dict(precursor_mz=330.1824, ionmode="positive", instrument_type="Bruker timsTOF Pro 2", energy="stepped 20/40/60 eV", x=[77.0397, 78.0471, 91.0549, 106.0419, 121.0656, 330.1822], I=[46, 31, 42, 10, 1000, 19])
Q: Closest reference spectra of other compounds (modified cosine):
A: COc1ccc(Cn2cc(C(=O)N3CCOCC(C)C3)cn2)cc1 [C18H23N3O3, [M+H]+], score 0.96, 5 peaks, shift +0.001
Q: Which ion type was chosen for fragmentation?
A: [M+H]+
Q: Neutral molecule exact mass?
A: 329.1739
Q: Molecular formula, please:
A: C18H23N3O3
Q: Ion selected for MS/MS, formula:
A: C18H24N3O3+
Q: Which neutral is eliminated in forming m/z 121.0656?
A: C10H15N3O2
Q: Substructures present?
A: amide; alcohol; methoxy; benzene ring; pyrazole
Q: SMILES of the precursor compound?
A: COc1ccc(Cn2ccc(NC(=O)C3(O)CCCCC3)n2)cc1
